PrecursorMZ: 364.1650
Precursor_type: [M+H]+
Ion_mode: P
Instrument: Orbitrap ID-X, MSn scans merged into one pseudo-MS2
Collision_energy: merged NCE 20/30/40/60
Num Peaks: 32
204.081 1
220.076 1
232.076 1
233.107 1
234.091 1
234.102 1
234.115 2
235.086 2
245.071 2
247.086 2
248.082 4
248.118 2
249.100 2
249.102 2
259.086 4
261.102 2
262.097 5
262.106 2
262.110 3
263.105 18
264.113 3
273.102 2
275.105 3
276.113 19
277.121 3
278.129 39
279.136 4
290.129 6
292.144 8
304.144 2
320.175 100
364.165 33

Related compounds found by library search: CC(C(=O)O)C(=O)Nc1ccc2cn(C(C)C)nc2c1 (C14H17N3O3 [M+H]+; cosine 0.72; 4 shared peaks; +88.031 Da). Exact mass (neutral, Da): 363.1583. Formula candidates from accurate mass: C9H21F4N9S (+0.1 ppm), C11H27F2N5O2S2 (+0.8 ppm), C13H22F5N3O3 (-1.1 ppm), C21H21N3O3 (-1.6 ppm), C16H30ClN3S2 (+2.1 ppm); 32 CHNOPSFCl formulas within 5 ppm. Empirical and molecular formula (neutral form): C21H21N3O3. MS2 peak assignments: 320.175 C20H22N3O+; 292.144 C18H18N3O+; 290.129 C18H16N3O+; 278.129 C17H16N3O+; 276.113 C17H14N3O+; 262.097 C16H12N3O+; 259.086 C17H11N2O+. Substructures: carboxylic acid, benzene ring, pyridine. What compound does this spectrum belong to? Ozenoxacin. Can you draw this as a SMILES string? c1(C)cc(-c2ccc3c(=O)c(C(=O)O)cn(C4CC4)c3c2C)cnc1NC.
